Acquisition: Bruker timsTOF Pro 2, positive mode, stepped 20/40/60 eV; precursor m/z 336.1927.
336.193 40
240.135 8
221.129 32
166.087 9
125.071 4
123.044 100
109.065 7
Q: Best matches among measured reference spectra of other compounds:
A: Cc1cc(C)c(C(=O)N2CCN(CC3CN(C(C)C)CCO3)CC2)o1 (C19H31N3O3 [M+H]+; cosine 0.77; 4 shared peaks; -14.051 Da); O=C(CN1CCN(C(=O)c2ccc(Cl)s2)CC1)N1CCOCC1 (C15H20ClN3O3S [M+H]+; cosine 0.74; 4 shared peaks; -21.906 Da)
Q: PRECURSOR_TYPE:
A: [M+H]+
Q: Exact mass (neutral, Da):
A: 335.1845
Q: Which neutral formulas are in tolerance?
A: C18H21N7 (-1.3 ppm), C17H25N3O4 (+2.7 ppm), C15H27F2N3OS (+3.4 ppm); 27 CHNOPSFCl formulas within 10 ppm
Q: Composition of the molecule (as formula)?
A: C17H25N3O4
Q: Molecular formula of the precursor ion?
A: C17H26N3O4+
Q: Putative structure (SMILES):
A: Cc1cc(C)c(C(=O)N2CCN(CC(=O)N3CCOCC3)CC2)o1
